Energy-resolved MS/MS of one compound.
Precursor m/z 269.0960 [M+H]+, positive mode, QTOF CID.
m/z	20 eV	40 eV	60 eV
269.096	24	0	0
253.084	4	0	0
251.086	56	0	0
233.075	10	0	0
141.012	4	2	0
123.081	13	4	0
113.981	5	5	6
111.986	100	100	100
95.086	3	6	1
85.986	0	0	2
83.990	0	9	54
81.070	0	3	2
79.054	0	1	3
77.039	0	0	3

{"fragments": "251.086 C12H15N2O2S+, 123.081 C8H11O+, 111.986 C4H2NOS+, 83.990 C3H2NS+", "formula": "C12H16N2O3S", "smiles": "O=C(O)CCC1CCCCN1C(=O)c1cscn1"}
